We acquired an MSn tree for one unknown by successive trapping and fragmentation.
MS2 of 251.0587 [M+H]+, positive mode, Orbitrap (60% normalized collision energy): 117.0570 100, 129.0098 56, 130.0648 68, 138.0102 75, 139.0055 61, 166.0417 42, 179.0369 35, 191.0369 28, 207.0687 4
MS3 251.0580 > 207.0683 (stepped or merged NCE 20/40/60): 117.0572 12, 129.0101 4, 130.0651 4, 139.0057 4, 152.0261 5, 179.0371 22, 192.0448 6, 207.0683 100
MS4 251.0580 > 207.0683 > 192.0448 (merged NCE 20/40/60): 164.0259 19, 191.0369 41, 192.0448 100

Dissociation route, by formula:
C12H12ClN2O2+ -(CO2)-> C11H12ClN2+ -(CH3)-> C10H9ClN2+
Formula: C12H11ClN2O2
Smiles: CCc1c(C(=O)O)cnn1-c1ccc(Cl)cc1
